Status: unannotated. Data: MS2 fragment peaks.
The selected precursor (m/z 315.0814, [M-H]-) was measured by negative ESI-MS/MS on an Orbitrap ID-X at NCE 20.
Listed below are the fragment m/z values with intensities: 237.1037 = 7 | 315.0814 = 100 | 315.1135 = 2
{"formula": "C13H17FN2O4S", "smiles": "CS(=O)(=O)Nc1ccc(F)cc1C(=O)NC1CCOCC1"}
